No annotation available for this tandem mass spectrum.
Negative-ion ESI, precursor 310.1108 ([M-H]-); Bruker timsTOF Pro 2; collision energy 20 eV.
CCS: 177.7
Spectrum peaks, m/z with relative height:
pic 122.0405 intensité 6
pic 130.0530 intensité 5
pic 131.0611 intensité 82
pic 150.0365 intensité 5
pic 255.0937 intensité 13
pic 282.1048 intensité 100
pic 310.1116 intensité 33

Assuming [M-H]-, what neutral mass results? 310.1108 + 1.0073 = 311.1181 Da.
Of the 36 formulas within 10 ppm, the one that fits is C16H14FN5O (-0.5 ppm, RDBE 12).
Fragment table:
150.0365 C8H5FNO-, loss of C8H8N4
122.0405 C7H5FN-, loss of C9H8N4O
We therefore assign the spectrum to Cc1cc(C(=O)NCc2cccc(F)c2)ccc1-n1cnnn1, a compound of formula C16H14FN5O.
